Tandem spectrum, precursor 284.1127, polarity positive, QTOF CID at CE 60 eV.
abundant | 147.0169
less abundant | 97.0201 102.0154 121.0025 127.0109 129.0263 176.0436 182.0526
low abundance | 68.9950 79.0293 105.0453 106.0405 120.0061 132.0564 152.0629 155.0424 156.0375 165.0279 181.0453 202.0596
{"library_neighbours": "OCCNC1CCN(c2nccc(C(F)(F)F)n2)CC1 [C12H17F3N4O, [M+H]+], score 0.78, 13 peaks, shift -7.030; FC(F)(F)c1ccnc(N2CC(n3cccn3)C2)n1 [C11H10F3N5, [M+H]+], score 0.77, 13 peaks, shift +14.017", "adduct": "[M+H]+", "neutral_mass": "283.1045", "formula": "C12H12F3N5", "groups": "pyrazole, pyrimidine, trifluoromethyl", "smiles": "Cc1cnn(C2CN(c3nccc(C(F)(F)F)n3)C2)c1"}
